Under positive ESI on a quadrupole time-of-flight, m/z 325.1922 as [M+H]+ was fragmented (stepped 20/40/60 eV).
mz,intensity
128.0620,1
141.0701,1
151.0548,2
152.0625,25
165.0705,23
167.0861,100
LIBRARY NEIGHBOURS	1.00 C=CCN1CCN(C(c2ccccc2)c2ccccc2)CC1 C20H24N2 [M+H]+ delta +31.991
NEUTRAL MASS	324.1838
CANDIDATE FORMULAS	C18H29O3P (-1.6 ppm), C14H26F2N2O4 (-3.5 ppm), C20H24N2O2 (+3.5 ppm), C25H24 (-8.9 ppm); 26 CHNOPSFCl formulas within 10 ppm
FORMULA	C20H24N2O2
PRECURSOR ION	C20H25N2O2+
FRAGMENTS	167.0861 C13H11+, 165.0705 C13H9+
RDBE	10
SMILES	c1ccc(C(c2ccccc2)N2CCN(C(C)C(=O)O)CC2)cc1
NAME	2-[4-(diphenylmethyl)piperazin-1-yl]propanoic acid
